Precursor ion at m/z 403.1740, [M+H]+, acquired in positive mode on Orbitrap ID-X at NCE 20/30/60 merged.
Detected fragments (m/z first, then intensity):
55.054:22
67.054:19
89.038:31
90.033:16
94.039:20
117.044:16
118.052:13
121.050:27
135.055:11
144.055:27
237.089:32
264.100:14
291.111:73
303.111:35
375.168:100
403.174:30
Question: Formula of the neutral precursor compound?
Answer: C19H18N10O
Question: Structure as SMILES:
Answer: c1nn(C2CCOCC2)cc1Nc1ncc2nnn(-c3ccc4cn[nH]c4c3)c2n1
Question: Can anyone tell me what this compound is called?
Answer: GCN2-IN-1
